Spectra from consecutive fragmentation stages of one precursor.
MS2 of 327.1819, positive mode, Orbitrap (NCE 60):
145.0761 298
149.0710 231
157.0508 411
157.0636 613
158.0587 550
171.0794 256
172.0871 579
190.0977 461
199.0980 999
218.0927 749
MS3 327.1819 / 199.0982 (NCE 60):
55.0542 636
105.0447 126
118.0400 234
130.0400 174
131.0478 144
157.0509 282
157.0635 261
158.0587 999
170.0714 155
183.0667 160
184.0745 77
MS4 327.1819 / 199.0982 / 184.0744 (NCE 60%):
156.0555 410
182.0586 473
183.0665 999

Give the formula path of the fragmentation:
C18H23N4O2+, minus C7H12O2 gives C11H11N4+, minus CH3 gives C10H8N4+
{"adduct": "[M+H]+", "formula": "C18H22N4O2", "smiles": "O=C(c1ccnc2nc(CC3CC3)[nH]c12)N1CCOCC12CCC2"}
